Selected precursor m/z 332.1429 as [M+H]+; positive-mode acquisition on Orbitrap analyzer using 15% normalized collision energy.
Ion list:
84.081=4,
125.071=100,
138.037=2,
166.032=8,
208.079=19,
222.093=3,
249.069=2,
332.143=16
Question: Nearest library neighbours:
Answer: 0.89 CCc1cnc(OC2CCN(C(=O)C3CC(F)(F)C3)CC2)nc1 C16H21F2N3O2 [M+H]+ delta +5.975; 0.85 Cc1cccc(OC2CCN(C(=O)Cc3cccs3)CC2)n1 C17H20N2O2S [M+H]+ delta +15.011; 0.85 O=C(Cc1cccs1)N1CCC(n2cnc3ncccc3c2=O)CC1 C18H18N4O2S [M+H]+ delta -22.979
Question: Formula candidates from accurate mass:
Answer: C11H20F3N3O5 (+0.4 ppm), C17H21N3O2S (+0.5 ppm), C17H18F5N (-1.0 ppm), C14H22FN3O3S (-2.9 ppm), C15H26NO3PS (-4.5 ppm); 27 CHNOPSFCl formulas within 5 ppm
Question: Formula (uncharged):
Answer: C17H21N3O2S
Question: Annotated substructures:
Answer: amide; piperidine; thiophene; pyrimidine
Question: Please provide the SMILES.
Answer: c1cc(CC(=O)N2CCC(Oc3cc(C)nc(C)n3)CC2)cs1
